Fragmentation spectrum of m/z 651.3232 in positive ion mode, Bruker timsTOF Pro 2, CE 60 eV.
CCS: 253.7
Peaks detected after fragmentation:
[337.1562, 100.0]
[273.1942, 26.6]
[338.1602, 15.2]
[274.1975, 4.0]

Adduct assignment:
[2M+Na]+
Top-ranked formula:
C15H26N2O3S
Propose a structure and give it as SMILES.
CCCNC(=O)CN1C2CC3CCC2(CS1(=O)=O)C3(C)C
